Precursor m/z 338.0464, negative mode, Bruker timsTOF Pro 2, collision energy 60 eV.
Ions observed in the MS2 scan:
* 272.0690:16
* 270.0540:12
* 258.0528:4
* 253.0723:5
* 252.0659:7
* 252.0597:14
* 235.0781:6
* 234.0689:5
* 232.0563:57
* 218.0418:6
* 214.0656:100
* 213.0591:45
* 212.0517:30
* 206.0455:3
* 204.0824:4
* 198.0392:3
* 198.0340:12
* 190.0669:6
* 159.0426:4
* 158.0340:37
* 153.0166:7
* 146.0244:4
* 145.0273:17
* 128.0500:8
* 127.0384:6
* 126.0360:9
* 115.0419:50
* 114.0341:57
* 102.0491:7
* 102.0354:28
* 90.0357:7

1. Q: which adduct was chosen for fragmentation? [M-H]-
2. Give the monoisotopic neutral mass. 339.0541
3. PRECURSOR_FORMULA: C16H11F3NO2S-
4. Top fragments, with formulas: 158.0340 C8H5F3-, 114.0341 C8H4N-, 102.0354 C7H4N-
5. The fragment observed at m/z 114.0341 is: C8H4N-
6. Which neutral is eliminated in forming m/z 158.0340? C8H6NO2S
7. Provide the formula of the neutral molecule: C16H12F3NO2S
8. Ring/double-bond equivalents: 10
9. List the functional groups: nitrile, benzene ring, trifluoromethyl
10. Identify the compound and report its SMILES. N#Cc1cccc(CS(=O)(=O)Cc2cccc(C(F)(F)F)c2)c1
11. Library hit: 3-({[3-(trifluoromethyl)phenyl]methanesulfonyl}methyl)benzonitrile
